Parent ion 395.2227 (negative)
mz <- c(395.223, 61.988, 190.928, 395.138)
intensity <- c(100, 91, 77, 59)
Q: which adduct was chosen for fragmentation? [M+Cl]-. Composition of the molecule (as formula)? C20H32N4O2. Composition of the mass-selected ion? C20H32ClN4O2-. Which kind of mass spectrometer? Orbitrap ID-X. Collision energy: NCE 15%.
